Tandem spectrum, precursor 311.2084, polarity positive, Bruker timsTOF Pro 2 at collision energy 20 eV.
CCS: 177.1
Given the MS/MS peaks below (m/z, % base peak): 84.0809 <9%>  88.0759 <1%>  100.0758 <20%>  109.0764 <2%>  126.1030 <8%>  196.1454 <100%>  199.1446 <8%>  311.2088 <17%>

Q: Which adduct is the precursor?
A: [M+H]+
Q: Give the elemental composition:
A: C15H26N4O3
Q: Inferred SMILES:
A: N(Cc1noc(C(C)C)n1)C(C(=O)N1CCOCC1)C(C)C
